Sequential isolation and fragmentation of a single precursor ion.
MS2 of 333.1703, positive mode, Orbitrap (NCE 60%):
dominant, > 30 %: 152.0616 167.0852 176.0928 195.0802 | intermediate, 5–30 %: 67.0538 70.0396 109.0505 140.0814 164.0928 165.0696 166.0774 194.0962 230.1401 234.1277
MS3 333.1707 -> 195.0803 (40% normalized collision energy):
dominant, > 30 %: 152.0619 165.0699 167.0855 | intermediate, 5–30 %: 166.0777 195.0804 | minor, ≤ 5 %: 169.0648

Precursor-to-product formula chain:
C20H21N4O+ -(C6H10N4)-> C14H11O+
adduct: [M+H]+
formula: C20H20N4O
smiles: Cc1ccc(-c2ccc(C(=O)N3CC(Cn4ccnn4)C3)cc2)cc1
